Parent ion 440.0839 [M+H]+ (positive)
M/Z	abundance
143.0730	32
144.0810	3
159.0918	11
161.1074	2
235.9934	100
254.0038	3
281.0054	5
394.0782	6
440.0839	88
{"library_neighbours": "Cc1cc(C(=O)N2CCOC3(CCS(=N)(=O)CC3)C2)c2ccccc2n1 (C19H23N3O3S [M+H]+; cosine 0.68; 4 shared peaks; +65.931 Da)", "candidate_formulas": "C22H18ClN3O3S (+2.0 ppm), C28H10FN3O2 (+2.1 ppm), C20H14FN5O4S (+3.6 ppm), C14H23Cl2N7OS2 (-3.7 ppm); 148 CHNOPSFCl formulas within 5 ppm", "formula": "C22H18ClN3O3S", "fragments": "394.0782 C21H17ClN3OS+; 235.9934 C11H7ClNOS+; 159.0918 C10H11N2+; 143.0730 C10H9N+", "class": "Amino acids, peptides, and analogues", "smiles": "Cc1nc(-c2ccccc2Cl)sc1C(=O)NC(Cc1c[nH]c2ccccc12)C(=O)O", "instrument": "Orbitrap ID-X", "collision_energy": "20% (normalized)"}
